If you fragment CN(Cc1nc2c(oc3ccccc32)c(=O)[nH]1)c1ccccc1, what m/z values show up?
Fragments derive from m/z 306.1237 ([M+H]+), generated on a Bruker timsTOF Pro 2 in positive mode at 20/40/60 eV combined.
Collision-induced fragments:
S (over 30%): m/z 106.0654 [C7H8N+] 107.0730 [C7H9N+] 120.0810 [C8H10N+] 306.1243 [C18H16N3O2+]
M (5 to 30%): m/z 77.0387 [C6H5+] 114.0342 116.0497 169.0404 [C10H5N2O+] 170.0241 [C10H4NO2+] 172.0403 199.0506 [C11H7N2O2+] 275.0813 [C17H11N2O2+]
